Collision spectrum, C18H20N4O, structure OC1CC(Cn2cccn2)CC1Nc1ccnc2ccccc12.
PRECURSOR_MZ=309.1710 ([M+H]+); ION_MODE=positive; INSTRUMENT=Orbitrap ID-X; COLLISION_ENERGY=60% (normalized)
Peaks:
above 30% of base peak: [145.0760 [C9H9N2+]]
5-30%: [67.0542 [C5H7+]; 69.0447 [C3H5N2+]; 79.0542 [C6H7+]; 95.0492 [C6H7O+]; 97.0648 [C6H9O+]; 157.0761 [C10H9N2+]; 223.1233 [C15H15N2+]; 241.1338 [C15H17N2O+]]
below 5%: [81.0447 [C4H5N2+]; 129.0574 [C9H7N+]; 183.0919 [C12H11N2+]]
